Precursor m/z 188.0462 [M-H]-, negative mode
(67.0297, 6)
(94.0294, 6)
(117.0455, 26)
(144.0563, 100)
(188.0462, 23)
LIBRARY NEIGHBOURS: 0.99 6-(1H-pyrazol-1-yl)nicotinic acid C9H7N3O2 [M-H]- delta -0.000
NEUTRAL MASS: 189.0538
CANDIDATE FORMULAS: C6H11ClF3N (+1.4 ppm), C9H7N3O2 (-1.9 ppm)
FORMULA: C9H7N3O2
GROUPS: carboxylic acid, pyridine, pyrazole
SMILES: O=C(O)c1ccnc(-n2cccn2)c1
INSTRUMENT: Orbitrap ID-X
COLLISION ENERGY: 15% (normalized)
